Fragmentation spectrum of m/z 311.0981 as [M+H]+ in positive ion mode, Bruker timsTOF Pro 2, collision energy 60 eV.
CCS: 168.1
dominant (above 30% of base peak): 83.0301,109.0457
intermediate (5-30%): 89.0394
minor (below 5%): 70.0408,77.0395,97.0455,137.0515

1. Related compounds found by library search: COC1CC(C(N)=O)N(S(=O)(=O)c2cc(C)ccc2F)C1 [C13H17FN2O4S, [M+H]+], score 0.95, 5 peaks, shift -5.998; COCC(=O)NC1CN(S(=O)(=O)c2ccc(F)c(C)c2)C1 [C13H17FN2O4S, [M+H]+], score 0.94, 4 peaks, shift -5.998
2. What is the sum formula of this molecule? C13H15FN4O2S
3. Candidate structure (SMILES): Cc1ccc(F)c(S(=O)(=O)N2CCC(n3cncn3)C2)c1
4. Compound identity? 1-[1-(2-fluoro-5-methylbenzenesulfonyl)pyrrolidin-3-yl]-1H-1,2,4-triazole
